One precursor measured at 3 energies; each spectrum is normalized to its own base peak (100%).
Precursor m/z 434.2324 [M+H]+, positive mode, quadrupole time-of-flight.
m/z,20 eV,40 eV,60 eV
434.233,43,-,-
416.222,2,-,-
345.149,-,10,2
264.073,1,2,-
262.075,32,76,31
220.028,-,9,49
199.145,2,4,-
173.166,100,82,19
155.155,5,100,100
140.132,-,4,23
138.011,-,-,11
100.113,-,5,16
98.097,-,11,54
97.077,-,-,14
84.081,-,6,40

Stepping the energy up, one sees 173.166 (C9H21N2O+) lose its lead to 155.155 (C9H19N2+).
Empirical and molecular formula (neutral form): C22H32ClN5O2. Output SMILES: CC(C)c1c(NC(=O)N2CCN(CC(C)(C)O)C(C)C2)cnn1-c1ccccc1Cl.
